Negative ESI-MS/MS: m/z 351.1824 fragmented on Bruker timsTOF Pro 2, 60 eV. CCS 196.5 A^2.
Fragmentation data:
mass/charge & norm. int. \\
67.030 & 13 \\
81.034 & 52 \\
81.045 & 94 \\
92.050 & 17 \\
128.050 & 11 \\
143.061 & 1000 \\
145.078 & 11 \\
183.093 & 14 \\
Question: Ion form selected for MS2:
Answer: [M-H]-
Question: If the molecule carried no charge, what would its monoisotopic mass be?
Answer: 352.1899
Question: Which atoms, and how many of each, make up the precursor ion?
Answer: C20H23N4O2-
Question: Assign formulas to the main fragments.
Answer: 143.061 C9H7N2-; 81.045 C4H5N2-; 81.034 C5H5O-
Question: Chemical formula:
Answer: C20H24N4O2
Question: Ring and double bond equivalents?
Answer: 11
Question: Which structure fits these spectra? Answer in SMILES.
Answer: Cn1nccc1C1OCCCC1CNc1nc2ccccc2cc1CO
